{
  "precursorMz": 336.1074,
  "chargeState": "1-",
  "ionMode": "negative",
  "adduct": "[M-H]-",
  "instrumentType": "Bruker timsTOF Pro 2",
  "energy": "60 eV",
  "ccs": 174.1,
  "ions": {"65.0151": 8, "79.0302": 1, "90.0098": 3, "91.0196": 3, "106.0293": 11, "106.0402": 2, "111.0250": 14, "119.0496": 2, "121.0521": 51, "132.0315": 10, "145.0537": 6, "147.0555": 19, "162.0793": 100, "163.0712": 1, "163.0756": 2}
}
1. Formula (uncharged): C15H14F3N5O
2. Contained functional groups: benzene ring; pyrazole; pyrimidine; aryl fluoride
3. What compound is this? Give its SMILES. Cc1nc(NCc2c(F)cccc2OC(F)F)c2cnn(C)c2n1
4. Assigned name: N-{[2-(difluoromethoxy)-6-fluorophenyl]methyl}-1,6-dimethyl-1H-pyrazolo[3,4-d]pyrimidin-4-amine
